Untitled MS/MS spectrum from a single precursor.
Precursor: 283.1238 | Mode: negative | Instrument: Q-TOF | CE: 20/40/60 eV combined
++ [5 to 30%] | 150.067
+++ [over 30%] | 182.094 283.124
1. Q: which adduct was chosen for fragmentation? [M-H]-
2. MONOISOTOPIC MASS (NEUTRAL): 284.1307
3. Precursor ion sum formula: C12H19N4O2S-
4. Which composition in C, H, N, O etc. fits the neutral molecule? C12H20N4O2S
5. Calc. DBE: 5
6. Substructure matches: methoxy; carbamate; piperidine
7. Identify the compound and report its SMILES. COC(=O)N1CCCC(Nc2nc(C(C)C)ns2)C1
